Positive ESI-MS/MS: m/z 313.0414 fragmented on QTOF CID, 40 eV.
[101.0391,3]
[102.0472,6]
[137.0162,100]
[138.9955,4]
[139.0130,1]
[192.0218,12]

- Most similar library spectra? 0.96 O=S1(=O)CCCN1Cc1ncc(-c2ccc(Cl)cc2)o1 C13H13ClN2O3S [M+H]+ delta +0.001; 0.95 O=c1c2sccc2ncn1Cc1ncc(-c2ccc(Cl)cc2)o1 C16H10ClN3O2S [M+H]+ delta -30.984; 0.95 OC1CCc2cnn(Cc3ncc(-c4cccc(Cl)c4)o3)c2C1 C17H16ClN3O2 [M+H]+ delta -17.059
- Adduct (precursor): [M+H]+
- Exact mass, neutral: 312.0335
- So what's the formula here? C13H13ClN2O3S
- Compound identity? 2-{[5-(3-chlorophenyl)-1,3-oxazol-2-yl]methyl}-1lambda6,2-thiazolidine-1,1-dione
- Connectivity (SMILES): O=S1(=O)CCCN1Cc1ncc(-c2cccc(Cl)c2)o1
